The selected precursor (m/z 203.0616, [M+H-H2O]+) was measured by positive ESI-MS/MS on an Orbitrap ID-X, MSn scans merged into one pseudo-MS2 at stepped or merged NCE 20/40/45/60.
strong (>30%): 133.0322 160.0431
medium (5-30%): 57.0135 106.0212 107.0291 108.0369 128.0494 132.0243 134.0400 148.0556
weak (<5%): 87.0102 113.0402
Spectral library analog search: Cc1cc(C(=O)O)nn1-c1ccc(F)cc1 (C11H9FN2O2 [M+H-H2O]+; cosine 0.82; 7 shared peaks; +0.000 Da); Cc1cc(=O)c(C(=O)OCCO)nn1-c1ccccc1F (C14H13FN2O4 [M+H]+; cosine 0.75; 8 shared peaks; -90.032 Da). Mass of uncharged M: 220.0648. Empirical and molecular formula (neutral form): C11H9FN2O2. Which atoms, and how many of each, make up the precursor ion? C11H8FN2O+. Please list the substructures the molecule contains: carboxylic acid, benzene ring, pyrazole, aryl fluoride. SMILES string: Cc1cc(C(=O)O)nn1-c1cccc(F)c1. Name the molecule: 1-(3-fluorophenyl)-5-methyl-1H-pyrazole-3-carboxylic acid.
